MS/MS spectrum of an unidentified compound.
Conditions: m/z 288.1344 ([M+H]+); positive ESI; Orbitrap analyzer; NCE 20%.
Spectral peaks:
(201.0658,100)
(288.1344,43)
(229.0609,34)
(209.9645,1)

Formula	C15H17N3O3
Smiles	CC(C)NC(=O)CNC(=O)c1ccnc(-c2ccco2)c1
